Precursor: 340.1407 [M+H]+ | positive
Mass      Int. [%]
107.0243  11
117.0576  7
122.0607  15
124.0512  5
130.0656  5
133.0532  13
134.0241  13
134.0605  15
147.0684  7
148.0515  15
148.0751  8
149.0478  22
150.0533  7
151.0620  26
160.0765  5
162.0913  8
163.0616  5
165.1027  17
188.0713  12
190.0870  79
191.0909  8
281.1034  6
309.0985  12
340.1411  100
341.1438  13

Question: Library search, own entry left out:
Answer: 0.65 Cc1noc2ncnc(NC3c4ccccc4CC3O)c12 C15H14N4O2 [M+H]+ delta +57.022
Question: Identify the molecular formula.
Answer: C17H17N5O3
Question: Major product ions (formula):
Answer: 190.0870 C11H12NO2+; 165.1027 C9H13N2O+; 151.0620 C6H7N4O+; 149.0478 C6H5N4O+; 122.0607 C7H8NO+
Question: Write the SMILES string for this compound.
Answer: COc1ccc(N2CC(Nc3ncnc4onc(C)c34)CC2=O)cc1
Question: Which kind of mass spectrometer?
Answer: Bruker timsTOF Pro 2
Question: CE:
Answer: stepped 20/40/60 eV
Question: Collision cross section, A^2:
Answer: 187.8
